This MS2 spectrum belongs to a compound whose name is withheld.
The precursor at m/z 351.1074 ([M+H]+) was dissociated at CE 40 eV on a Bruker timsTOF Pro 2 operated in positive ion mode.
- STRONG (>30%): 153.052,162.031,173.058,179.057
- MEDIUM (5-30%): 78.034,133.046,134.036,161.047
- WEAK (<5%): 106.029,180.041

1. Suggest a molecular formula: C16H13F3N4O2
2. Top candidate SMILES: CC(NC(=O)c1cccn2c(=O)[nH]nc12)c1cccc(C(F)(F)F)c1
